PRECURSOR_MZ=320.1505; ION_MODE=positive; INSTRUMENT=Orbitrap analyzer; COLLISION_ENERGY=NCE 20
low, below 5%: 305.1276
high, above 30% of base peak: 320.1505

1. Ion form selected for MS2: [M+H]+
2. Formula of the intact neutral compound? C18H17N5O
3. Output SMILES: COc1ccccc1-c1c(C)nn2c(-n3ccnc3)cc(C)nc12
